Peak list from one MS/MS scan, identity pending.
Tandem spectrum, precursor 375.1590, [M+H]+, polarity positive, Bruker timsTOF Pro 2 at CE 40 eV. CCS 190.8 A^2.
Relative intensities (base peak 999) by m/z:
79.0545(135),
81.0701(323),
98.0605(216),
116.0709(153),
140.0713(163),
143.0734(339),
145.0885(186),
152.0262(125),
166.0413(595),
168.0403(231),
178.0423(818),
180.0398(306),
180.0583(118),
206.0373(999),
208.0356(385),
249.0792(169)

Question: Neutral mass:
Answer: 374.1510
Question: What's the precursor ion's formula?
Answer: C19H24ClN4O2+
Question: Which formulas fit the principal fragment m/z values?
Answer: 140.0713 C7H10NO2+, 98.0605 C5H8NO+, 81.0701 C6H9+
Question: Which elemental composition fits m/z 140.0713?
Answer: C7H10NO2+
Question: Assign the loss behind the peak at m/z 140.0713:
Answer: C12H14ClN3
Question: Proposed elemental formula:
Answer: C19H23ClN4O2
Question: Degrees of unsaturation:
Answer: 10
Question: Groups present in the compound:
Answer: amide, benzene ring, morpholine, aryl chloride
Question: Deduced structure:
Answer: CCc1c(C(=O)N2CCOCC23CCCC3)nnn1-c1cccc(Cl)c1
Question: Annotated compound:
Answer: 6-[1-(3-chlorophenyl)-5-ethyl-1H-1,2,3-triazole-4-carbonyl]-9-oxa-6-azaspiro[4.5]decane
